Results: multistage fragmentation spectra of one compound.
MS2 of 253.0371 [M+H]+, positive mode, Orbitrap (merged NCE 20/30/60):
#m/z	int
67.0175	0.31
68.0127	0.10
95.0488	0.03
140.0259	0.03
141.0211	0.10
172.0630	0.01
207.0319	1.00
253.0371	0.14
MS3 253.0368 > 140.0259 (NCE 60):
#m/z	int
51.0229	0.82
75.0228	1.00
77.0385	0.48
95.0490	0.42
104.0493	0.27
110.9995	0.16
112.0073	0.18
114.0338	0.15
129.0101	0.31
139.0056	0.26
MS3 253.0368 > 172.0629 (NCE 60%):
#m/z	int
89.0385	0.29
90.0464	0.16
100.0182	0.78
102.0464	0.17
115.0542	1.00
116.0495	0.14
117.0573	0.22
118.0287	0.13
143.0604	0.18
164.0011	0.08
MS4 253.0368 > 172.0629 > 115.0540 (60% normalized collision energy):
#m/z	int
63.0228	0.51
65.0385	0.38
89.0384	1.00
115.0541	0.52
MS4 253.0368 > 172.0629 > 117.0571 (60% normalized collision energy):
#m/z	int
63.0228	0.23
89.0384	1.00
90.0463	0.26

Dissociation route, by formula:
C11H10ClN2O3+ -(C4H3NO3)-> C7H7ClN+
C11H10ClN2O3+ -(CH2ClO2)-> C10H8N2O+ -(C2HNO)-> C8H7N+
Formula: C11H9ClN2O3
Smiles: O=C(O)CC1=NN(c2cccc(Cl)c2)C(=O)C1
